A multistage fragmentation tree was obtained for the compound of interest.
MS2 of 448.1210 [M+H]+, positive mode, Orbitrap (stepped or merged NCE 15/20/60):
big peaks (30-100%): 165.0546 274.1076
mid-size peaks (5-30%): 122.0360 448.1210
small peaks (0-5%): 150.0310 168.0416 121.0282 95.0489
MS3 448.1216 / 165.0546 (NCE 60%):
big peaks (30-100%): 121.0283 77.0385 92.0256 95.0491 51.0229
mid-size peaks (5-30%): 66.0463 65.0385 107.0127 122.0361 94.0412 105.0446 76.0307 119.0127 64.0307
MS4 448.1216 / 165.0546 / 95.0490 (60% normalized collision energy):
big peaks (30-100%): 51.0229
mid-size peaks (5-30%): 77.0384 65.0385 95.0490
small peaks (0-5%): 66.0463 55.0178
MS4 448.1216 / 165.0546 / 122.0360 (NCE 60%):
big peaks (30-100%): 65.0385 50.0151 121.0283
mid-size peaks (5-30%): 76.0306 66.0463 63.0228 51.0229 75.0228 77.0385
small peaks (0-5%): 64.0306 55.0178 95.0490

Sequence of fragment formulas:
C22H23FNO6S+, minus C13H14FNO3S gives C9H9O3+, minus C3H2O2 gives C6H7O+
C22H23FNO6S+, minus C13H14FNO3S gives C9H9O3+, minus C2H3O gives C7H6O2+
FORMULA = C22H22FNO6S
SMILES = O=S(=O)(c1ccc(F)c(C)c1)C(CNC(=O)c1cccc(OC)c1OC)c1ccco1
